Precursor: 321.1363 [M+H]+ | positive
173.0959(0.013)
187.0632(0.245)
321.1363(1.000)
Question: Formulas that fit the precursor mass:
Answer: C17H21ClN2O2 (-0.4 ppm), C8H23ClFN6O2P (-0.8 ppm), C15H17FN4O3 (+1.7 ppm), C12H24ClF3N2S (-3.3 ppm), C14H22ClFN2O3 (-4.0 ppm); 23 CHNOPSFCl formulas within 5 ppm
Question: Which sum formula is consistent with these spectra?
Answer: C17H21ClN2O2
Question: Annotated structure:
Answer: Cc1nn(CC(O)COc2ccc3c(c2)CCC3)c(C)c1Cl
Question: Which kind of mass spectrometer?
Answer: Orbitrap ID-X
Question: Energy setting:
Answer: NCE 15
